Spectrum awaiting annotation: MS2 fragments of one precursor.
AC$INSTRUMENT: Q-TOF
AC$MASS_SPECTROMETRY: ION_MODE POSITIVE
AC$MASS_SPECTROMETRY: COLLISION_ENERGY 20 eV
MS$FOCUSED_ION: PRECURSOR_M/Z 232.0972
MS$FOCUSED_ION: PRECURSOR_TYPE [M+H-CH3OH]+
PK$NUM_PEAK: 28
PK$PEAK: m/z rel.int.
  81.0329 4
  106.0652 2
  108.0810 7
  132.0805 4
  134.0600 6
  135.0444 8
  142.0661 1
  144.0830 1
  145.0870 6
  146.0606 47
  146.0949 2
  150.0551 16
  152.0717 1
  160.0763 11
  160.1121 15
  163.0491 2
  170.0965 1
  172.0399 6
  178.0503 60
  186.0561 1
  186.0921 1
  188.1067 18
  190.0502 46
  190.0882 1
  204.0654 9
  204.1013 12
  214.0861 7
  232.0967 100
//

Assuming [M+H-CH3OH]+, what neutral mass results? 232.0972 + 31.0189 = 263.1161 Da.
How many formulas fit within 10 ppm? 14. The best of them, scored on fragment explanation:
C7H17N7O2S -1.2 ppm, 58%
C14H17NO4 +1.4 ppm, 99%
C9H18ClN5O2 +4.7 ppm, 81%
C8H18N5O3P +5.4 ppm, 91%
C7H14FN7O3 +7.3 ppm, 54%
Anyone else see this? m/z 160.1121 fits C11H14N+ from C14H17NO4 but nothing from C8H18N5O3P.
The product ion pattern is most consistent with C14H17NO4 (mass error +1.4 ppm, RDBE 7).
Working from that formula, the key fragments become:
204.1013 C12H14NO2+, loss of carbon monoxide (CO)
204.0654 C11H10NO3+, loss of ethylene (C2H4)
190.0502 C10H8NO3+, loss of C3H6
188.1067 C12H14NO+, loss of carbon dioxide (CO2)
178.0503 C9H8NO3+, loss of C4H6
160.1121 C11H14N+, loss of C2O3
160.0763 C10H10NO+, loss of C3H4O2
150.0551 C8H8NO2+, loss of C5H6O
146.0606 C9H8NO+, loss of C4H6O2
Fragments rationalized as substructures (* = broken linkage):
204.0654 *C(=O)c1ccc(NC(=O)C(*)OC)cc1C
190.0502 *C(*)C(=O)Nc1ccc(C(=O)O)c(C)c1
188.1067 *c1ccc(NC(=O)C(*)C2CC2)cc1C
178.0503 *C(=O)Nc1ccc(C(=O)O)c(C)c1
Annotation: C1(C(OC)C(=O)Nc2ccc(C(=O)O)c(C)c2)CC1, C14H17NO4
